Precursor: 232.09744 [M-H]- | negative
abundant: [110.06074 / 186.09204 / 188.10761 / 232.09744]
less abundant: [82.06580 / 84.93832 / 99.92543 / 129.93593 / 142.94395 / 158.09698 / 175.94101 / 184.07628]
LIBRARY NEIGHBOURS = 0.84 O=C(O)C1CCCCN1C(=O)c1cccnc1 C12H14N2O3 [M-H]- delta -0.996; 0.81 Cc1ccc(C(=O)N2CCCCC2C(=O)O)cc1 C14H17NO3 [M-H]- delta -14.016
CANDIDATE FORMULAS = C11H17F2NS (-1.1 ppm), C8H16ClN5O (+1.6 ppm), C13H15NO3 (-2.0 ppm), C6H15N7OS (-5.0 ppm); 7 CHNOPSFCl formulas within 5 ppm
FORMULA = C13H15NO3
FRAGMENTS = 188.10761 C12H14NO-, 186.09204 C12H12NO-, 184.07628 C12H10NO-, 158.09698 C11H12N-, 110.06074 C6H8NO-, 82.06580 C5H8N-
NEUTRAL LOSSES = CO2 (carbon dioxide) to 188.10761, CH2O2 (formic acid (or H2O + CO)) to 186.09204
RDBE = 7
SMILES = O=C(O)C1CCCCN1C(=O)c1ccccc1
INSTRUMENT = Orbitrap ID-X
COLLISION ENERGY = 30% (normalized)
